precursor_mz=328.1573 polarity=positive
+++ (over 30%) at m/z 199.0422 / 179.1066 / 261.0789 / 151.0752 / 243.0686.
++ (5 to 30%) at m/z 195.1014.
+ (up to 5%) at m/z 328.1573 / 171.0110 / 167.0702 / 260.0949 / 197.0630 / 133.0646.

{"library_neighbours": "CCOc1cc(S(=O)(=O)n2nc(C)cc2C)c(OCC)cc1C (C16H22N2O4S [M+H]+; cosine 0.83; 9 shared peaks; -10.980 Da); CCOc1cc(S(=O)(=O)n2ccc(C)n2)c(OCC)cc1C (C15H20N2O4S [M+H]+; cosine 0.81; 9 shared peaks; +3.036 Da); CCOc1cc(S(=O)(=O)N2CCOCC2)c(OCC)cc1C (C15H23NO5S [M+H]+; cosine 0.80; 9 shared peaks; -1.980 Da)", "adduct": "[M+H]+", "neutral_mass": "327.1504", "formula": "C16H25NO4S", "groups": "sulfonamide, benzene ring", "smiles": "CCOc1cc(S(=O)(=O)NC2CCCC2)c(OCC)cc1C", "instrument": "Orbitrap ID-X", "collision_energy": "NCE 20%"}
